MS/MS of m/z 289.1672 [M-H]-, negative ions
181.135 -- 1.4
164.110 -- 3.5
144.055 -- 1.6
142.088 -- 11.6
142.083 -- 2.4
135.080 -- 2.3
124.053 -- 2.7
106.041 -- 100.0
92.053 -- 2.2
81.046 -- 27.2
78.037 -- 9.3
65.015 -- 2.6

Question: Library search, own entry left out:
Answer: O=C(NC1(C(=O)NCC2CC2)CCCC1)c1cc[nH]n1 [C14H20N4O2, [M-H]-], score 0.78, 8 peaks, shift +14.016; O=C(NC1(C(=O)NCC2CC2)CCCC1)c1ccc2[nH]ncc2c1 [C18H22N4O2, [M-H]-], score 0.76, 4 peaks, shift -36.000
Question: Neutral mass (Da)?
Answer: 290.1743
Question: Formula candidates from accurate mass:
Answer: C15H22N4O2 (+0.7 ppm), C12H23FN4O3 (-3.2 ppm), C15H27FO2S (+10.0 ppm); 13 CHNOPSFCl formulas within 10 ppm
Question: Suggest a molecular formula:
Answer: C15H22N4O2
Question: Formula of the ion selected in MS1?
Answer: C15H21N4O2-
Question: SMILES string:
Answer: C=CCNC(=O)C1(NC(=O)c2cc(C)n[nH]2)CCCCC1
Question: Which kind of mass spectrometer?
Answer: Bruker timsTOF Pro 2
Question: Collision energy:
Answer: 60 eV
Question: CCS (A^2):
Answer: 175.1
